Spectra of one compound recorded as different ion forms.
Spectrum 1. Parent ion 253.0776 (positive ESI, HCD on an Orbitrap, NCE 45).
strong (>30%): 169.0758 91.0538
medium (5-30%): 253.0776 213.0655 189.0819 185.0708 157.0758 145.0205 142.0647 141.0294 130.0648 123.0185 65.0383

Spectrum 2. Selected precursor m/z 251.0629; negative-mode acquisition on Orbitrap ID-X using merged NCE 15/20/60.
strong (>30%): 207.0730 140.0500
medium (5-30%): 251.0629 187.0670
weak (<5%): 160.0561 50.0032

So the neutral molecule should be 252.0703 from 253.0776 as [M+H]+; 252.0702 from 251.0629 as [M-H]-.
Formula	C12H10F2N2O2
Fragments	from the [M+H]+ precursor, 185.0708 C11H9N2O+; 169.0758 C11H9N2+; 157.0758 C10H9N2+; 123.0185 C5H3N2O2+; 91.0538 C7H7+
Smiles	c1nn(-c2ccccc2C)c(C(F)F)c1C(=O)O
